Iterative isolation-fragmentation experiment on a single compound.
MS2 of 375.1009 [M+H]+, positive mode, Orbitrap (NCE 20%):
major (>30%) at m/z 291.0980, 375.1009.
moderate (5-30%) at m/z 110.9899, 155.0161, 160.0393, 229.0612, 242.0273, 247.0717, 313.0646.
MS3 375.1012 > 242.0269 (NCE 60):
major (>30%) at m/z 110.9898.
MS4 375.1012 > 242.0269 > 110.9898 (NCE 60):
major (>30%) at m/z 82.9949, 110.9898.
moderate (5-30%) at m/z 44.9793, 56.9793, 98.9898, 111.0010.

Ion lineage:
C18H19N2O5S+ -(C5H11NO3)-> C13H8NO2S+ -(C8H5NO)-> C5H3OS+
FORMULA	C18H18N2O5S
SMILES	O=C(C1=C(O)C(=O)N(CCOCCO)C1c1ccccn1)c1cccs1
